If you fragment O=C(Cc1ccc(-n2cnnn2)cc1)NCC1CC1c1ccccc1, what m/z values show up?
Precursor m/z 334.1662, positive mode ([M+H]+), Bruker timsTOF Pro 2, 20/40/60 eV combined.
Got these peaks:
91.0550, 89 "C7H7+"; 105.0694, 100 "C8H9+"; 106.0631, 34 "C7H8N+"; 131.0608, 78;
159.0542, 41; 175.1094, 78; 176.1024, 31
CCS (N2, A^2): 179.0
